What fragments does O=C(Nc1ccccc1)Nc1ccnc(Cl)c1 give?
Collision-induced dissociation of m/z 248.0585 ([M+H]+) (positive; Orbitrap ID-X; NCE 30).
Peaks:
strong (>30%): 129.022
medium (5-30%): 155.001
weak (<5%): 111.055
